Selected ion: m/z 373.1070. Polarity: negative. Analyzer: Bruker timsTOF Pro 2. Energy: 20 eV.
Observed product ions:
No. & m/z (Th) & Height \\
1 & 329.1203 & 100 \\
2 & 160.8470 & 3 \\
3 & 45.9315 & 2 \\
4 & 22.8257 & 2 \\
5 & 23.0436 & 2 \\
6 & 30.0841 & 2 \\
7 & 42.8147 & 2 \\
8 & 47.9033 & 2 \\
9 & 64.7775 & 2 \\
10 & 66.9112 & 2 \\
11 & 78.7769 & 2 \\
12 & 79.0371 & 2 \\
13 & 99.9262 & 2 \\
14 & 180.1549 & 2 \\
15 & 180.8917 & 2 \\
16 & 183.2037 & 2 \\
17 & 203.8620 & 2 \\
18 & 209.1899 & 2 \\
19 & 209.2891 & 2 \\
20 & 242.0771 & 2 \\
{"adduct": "[M-H]-", "neutral_mass": "374.1146", "formula": "C18H19ClN4O3", "smiles": "CC(C(=O)O)c1cccc(NC(=O)c2nc(N3CCCC3)ncc2Cl)c1"}
